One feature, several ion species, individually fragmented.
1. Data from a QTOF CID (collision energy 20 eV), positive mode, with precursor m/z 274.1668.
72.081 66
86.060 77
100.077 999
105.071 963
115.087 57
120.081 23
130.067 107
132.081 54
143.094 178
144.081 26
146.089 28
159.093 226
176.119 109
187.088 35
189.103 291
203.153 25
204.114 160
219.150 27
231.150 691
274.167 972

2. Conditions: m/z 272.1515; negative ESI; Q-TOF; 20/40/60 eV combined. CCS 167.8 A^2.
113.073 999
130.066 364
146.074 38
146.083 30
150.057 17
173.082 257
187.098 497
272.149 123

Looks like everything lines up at 273.1595 from 274.1668 as [M+H]+; 273.1588 from 272.1515 as [M-H]- neutral.
1. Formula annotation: C14H19N5O
2. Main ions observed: from the [M+H]+ precursor, 105.071 C8H9+, 100.077 C5H10NO+, 86.060 C4H8NO+, 72.081 C4H10N+
3. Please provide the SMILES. Cc1ccc(Cc2nnn(CC(=O)NC(C)C)n2)cc1
4. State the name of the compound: 2-{5-[(4-methylphenyl)methyl]-2H-1,2,3,4-tetrazol-2-yl}-N-(propan-2-yl)acetamide
